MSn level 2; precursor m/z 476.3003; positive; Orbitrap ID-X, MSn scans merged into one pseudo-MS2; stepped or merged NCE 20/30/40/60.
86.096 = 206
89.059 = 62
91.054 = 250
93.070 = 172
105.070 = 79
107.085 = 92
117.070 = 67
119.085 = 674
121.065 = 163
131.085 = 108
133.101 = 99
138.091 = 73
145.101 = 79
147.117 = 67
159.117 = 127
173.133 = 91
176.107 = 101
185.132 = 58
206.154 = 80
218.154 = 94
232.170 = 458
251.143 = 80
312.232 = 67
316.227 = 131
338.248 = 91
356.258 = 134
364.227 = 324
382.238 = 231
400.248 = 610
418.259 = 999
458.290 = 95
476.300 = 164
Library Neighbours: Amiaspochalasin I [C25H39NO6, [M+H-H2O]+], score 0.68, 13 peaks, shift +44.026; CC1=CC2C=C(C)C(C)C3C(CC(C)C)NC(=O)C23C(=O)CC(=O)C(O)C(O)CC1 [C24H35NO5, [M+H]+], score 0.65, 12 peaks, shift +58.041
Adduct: [M+H]+
Candidate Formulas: C17H39F2N7O6 (+0.1 ppm), C27H41NO6 (-0.8 ppm), C25H40F3NO4 (+4.4 ppm); 40 CHNOPSFCl formulas within 5 ppm
Formula: C27H41NO6
Class: Phenylpropanoids and polyketides > Macrolides and analogues
Groups: lactone, lactam, alcohol
Smiles: CC1=CC2C=C(C)C(C)C3C(CC(C)C)NC(=O)C23OC(=O)CC2OC(C)(C)OC2C(O)CC1
